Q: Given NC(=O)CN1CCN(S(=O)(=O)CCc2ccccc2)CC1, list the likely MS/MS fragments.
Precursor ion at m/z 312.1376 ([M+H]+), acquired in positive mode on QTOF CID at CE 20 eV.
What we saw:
big peaks: 312.1385 [C14H22N3O3S+] 267.1169 [C13H19N2O2S+] | mid-size peaks: 269.1141 105.0701 [C8H9+] | small peaks: 248.1759 99.0917 [C5H11N2+]
CCS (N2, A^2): 173.4
